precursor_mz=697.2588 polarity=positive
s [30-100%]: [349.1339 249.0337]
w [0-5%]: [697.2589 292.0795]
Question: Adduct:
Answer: [2M+H]+
Question: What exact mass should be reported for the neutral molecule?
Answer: 348.1256
Question: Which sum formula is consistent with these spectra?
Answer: C16H20N4O3S
Question: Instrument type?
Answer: Bruker timsTOF Pro 2
Question: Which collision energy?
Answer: stepped 20/40/60 eV
Question: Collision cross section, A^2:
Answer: 263.2
